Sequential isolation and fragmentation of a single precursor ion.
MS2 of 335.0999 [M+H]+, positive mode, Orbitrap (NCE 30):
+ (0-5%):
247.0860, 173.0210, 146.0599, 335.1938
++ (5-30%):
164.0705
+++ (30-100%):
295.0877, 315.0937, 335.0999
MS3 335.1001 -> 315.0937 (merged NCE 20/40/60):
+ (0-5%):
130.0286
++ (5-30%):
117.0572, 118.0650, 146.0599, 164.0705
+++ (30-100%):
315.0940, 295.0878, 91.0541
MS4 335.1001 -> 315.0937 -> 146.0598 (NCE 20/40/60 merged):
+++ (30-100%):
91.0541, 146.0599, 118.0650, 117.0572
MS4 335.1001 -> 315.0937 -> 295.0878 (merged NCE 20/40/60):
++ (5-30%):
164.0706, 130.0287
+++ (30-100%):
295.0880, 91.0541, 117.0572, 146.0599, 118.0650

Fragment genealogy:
C17H14F3N2O2+ -(FH)-> C17H13F2N2O2+ -(C8H5F2NO)-> C9H8NO+
C17H14F3N2O2+ -(FH)-> C17H13F2N2O2+ -(FH)-> C17H12FN2O2+
{"formula": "C17H13F3N2O2", "smiles": "CN1C(=O)Cc2cc(NC(=O)c3ccccc3C(F)(F)F)ccc21"}
